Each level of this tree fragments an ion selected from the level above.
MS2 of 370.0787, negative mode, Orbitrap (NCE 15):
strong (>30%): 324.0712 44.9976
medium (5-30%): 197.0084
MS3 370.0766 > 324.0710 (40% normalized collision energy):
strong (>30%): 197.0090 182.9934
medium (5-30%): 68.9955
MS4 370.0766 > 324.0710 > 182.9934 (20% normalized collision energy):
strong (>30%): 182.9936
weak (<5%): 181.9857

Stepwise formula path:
C13H16ClF3N3O4- -(CH2O2)-> C12H14ClF3N3O2- -(C7H11NO2)-> C5H3ClF3N2-
Q: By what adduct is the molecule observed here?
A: [M+HCOO]-
Q: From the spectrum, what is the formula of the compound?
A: C12H15ClF3N3O2
Q: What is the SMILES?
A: Cc1c(Cl)c(C(F)(F)F)nn1CC(=O)NCC1CCCO1
